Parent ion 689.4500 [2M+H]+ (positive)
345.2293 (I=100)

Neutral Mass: 344.2212
Formula: C19H28N4O2
Instrument: Bruker timsTOF Pro 2
Collision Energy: 20 eV
Ccs: 261.5
